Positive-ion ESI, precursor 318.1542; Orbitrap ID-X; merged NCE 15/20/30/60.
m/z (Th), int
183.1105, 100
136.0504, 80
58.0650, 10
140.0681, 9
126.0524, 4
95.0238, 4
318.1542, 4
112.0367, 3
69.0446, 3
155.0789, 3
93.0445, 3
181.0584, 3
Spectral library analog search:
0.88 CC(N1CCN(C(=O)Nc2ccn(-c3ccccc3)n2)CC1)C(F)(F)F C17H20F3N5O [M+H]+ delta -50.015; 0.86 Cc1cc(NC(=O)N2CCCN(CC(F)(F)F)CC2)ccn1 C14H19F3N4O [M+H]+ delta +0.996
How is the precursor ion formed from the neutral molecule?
[M+H]+
Formulas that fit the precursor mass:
C15H22ClF2N3 (-0.3 ppm), C9H24ClN5O5 (+1.0 ppm), C14H23NO7 (-1.7 ppm), C13H18F3N5O (+1.8 ppm), C13H26F3NS2 (+3.3 ppm); 15 CHNOPSFCl formulas within 5 ppm
Q: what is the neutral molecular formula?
C13H18F3N5O
The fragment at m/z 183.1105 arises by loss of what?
C6H5N3O
Structure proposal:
Cc1nccc(NC(=O)N2CCCN(CC(F)(F)F)CC2)n1
